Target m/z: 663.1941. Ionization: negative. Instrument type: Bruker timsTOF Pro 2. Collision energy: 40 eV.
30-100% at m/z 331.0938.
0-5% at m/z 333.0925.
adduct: [2M-H]-
neutral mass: 332.1006
formula: C14H18F2N2O3S
rdbe: 6
